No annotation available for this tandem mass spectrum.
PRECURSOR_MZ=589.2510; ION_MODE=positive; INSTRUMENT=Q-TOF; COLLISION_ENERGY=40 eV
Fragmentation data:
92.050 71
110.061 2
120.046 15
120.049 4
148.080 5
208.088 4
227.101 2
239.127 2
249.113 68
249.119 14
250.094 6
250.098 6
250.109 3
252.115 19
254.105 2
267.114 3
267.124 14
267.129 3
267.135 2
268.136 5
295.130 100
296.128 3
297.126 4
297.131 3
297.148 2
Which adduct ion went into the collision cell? [2M+H]+. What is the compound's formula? C15H14N6O. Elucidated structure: Cc1cccc(C(=O)Nc2cccc(-n3nnnc3C)c2)n1. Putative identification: 6-methyl-N-[3-(5-methyl-1H-1,2,3,4-tetrazol-1-yl)phenyl]pyridine-2-carboxamide.
